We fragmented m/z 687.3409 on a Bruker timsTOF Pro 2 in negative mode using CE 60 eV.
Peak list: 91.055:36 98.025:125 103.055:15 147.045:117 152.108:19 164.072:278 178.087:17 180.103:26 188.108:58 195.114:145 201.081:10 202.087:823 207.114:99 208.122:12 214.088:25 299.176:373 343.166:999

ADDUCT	[2M-H]-
FORMULA	C19H24N2O4
SMILES	c1(CC(NC(=O)C2CC(=O)N(C3CCCC3)C2)C(=O)O)ccccc1
